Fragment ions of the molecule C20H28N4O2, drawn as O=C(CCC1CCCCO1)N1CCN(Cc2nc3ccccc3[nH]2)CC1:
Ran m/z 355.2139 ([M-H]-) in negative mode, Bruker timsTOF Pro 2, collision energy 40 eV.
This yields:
130.054; 16
172.088; 3
215.130; 100
355.214; 8
